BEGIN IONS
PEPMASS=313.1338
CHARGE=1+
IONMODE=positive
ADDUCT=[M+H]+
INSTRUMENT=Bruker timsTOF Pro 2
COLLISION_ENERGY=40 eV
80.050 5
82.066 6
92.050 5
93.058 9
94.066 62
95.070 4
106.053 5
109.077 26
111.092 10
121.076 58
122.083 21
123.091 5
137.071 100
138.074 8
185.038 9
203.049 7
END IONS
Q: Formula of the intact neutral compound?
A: C13H20N4O3S
Q: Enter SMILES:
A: CN(C)c1ccc(S(=O)(=O)N2CCC(CC(N)=O)C2)cn1
